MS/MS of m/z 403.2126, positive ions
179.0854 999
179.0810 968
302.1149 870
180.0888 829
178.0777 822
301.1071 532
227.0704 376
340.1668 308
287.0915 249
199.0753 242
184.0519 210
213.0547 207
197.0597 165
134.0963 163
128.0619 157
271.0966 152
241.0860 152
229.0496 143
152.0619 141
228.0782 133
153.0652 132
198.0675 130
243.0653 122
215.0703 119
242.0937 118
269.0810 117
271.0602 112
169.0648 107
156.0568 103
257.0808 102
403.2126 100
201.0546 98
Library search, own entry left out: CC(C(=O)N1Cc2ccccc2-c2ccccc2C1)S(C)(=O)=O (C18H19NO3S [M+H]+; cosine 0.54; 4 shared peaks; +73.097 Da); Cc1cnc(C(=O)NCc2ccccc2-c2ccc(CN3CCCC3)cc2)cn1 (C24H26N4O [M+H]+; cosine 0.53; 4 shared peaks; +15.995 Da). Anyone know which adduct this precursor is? [M+H]+. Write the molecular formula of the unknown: C23H30O6. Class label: Hydrolyzable tannins. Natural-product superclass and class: Shikimates and Phenylpropanoids > Lignans > Dibenzocyclooctadienes lignans. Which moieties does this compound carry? phenol, methoxy, benzene ring. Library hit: Schisanhenol. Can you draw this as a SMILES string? COc1cc2c(c(O)c1OC)-c1c(cc(OC)c(OC)c1OC)CC(C)C(C)C2. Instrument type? Orbitrap ID-X, MSn scans merged into one pseudo-MS2. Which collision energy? stepped or merged NCE 20/30/40/60.
